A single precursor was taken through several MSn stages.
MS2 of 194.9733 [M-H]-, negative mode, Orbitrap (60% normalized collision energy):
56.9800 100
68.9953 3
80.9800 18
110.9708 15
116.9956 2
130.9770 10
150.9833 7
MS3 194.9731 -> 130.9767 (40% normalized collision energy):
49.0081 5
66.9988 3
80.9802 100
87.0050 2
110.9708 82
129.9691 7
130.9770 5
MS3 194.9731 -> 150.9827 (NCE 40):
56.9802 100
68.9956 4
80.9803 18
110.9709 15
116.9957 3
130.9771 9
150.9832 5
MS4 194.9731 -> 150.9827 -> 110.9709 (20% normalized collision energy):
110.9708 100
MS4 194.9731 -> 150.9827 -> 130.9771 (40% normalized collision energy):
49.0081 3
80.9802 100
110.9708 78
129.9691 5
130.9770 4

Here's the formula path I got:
C6H2F3O2S- -(CHFO2)-> C5HF2S-
C6H2F3O2S- -(CO2)-> C5H2F3S- -(F2H2)-> C5FS-
C6H2F3O2S- -(CO2)-> C5H2F3S- -(FH)-> C5HF2S-
MolecularFormula:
C6H3F3O2S
What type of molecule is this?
Thiophenes / Thiophene carboxylic acids and derivatives
Structure, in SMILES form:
FC(F)(F)c1ccc(C(=O)O)s1
